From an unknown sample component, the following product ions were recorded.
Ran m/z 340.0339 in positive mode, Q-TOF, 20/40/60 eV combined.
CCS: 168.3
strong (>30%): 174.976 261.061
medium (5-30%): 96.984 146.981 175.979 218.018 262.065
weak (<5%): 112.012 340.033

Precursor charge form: [M+H]+. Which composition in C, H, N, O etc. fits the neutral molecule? C11H12ClF2N3O3S. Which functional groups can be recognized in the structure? amide, sulfonamide, benzene ring, piperazine, aryl fluoride, aryl chloride. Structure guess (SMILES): NS(=O)(=O)N1CCN(C(=O)c2cc(F)c(Cl)cc2F)CC1.
